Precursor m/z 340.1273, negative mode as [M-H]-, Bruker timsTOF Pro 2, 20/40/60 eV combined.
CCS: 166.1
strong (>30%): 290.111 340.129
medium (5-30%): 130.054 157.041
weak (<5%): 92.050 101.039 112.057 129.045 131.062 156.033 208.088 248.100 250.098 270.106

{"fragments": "290.111 C15H14F2N3O-, 157.041 C9H5N2O-, 130.054 C8H6N2-", "formula": "C16H18F3N3O2", "groups": "amide; alcohol; benzene ring; piperidine; pyrazole; trifluoromethyl", "smiles": "O=C(Cc1ccc2[nH]ncc2c1)N1CCC(CO)(C(F)(F)F)CC1"}
